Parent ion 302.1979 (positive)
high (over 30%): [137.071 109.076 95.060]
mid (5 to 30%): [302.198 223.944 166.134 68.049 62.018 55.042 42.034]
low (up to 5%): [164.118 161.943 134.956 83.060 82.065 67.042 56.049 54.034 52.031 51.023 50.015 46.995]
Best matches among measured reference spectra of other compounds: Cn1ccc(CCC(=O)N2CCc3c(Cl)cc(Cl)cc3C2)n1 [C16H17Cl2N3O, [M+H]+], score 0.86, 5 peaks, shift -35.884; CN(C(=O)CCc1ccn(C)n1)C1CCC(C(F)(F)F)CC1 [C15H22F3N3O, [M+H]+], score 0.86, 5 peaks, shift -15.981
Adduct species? [M+H]+
Which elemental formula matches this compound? C16H23N5O
Assign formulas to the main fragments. 166.134 C9H16N3+, 137.071 C7H9N2O+, 109.076 C6H9N2+, 95.060 C5H7N2+, 68.049 C4H6N+, 55.042 C3H5N+, 54.034 C3H4N+, 42.034 C2H4N+
Can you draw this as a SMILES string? Cc1cc(C2CCN(C(=O)CCc3ccn(C)n3)CC2)n[nH]1
Instrument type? Orbitrap ID-X, MSn scans merged into one pseudo-MS2
Energy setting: NCE 20/30/40/60 merged
